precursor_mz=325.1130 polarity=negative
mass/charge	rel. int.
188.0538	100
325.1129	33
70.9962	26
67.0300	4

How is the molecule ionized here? [M-H]-
Monoisotopic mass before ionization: 326.1201
Empirical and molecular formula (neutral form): C17H18N4OS
Compound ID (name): 2-benzyl-N-[2-(1H-imidazol-1-yl)ethyl]-4-methyl-1,3-thiazole-5-carboxamide
Assigned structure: Cc1nc(Cc2ccccc2)sc1C(=O)NCCn1ccnc1
MS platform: Bruker timsTOF Pro 2
CE: 20 eV
CCS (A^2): 187.7
